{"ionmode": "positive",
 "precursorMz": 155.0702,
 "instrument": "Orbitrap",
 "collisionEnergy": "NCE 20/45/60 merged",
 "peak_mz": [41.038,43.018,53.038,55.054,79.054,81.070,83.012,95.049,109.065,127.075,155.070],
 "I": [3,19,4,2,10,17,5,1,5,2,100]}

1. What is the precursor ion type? [M+H]+
2. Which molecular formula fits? C8H10O3
3. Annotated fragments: 109.065 C7H9O+, 81.070 C6H9+, 79.054 C6H7+
4. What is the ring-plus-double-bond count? 4
5. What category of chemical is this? Pyranones and derivatives
6. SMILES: Cc1oc(=O)c(C)c(O)c1C
7. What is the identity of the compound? 4-hydroxy-3,5,6-trimethyl-2H-pyran-2-one
